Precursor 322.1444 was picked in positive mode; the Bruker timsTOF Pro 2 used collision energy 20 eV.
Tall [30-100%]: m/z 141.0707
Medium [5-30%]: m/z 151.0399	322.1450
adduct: [M+H]+
neutral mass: 321.1365
formula: C20H19NO3
smiles: COc1ccc(C(=O)N(C)Cc2ccc3ccccc3c2)c(O)c1
name: 2-hydroxy-4-methoxy-N-methyl-N-[(naphthalen-2-yl)methyl]benzamide
